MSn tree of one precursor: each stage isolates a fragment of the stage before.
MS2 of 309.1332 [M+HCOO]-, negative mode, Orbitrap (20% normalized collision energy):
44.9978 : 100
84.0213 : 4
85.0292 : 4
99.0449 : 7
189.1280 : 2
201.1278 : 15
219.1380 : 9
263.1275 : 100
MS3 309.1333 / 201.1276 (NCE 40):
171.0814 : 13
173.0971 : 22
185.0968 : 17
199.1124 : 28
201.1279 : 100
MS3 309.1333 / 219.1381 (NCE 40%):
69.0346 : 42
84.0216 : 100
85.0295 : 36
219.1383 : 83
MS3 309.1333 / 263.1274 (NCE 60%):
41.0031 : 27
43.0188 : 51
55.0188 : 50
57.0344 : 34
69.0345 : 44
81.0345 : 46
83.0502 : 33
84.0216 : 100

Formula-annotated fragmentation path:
C16H21O6-, minus C2H4O5 gives C14H17O-
C16H21O6-, minus C2H2O4 gives C14H19O2-
C16H21O6-, minus CH2O2 gives C15H19O4-
Formula: C15H20O4
Class: Terpene lactones
Np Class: Terpenoids > Sesquiterpenoids > Germacrane sesquiterpenoids
Name: (6Z,10E)-4-hydroxy-6-(hydroxymethyl)-10-methyl-3-methylidene-3a,4,5,8,9,11a-hexahydrocyclodeca[b]furan-2-one
Smiles: C=C1C(=O)OC2C=C(C)CCC=C(CO)CC(O)C12
Main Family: Asteraceae
